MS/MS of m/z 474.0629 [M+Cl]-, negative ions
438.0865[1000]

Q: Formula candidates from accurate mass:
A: C22H18ClN3O5 (0.0 ppm), C12H27ClN3O8PS (-2.3 ppm), C11H19F6NO10 (+5.0 ppm); 137 CHNOPSFCl formulas within 5 ppm
Q: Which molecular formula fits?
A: C22H18ClN3O5
Q: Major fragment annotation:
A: 438.0865 C22H17ClN3O5-
Q: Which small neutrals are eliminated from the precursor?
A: ClH (hydrogen chloride) to 438.0865
Q: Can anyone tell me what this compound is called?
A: N-(4-chloro-3-[1,3]oxazolo[4,5-b]pyridin-2-ylphenyl)-3,4,5-trimethoxybenzamide
Q: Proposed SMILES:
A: COc1cc(C(=O)Nc2ccc(Cl)c(-c3nc4ncccc4o3)c2)cc(OC)c1OC
Q: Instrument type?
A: Orbitrap ID-X
Q: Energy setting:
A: NCE 15
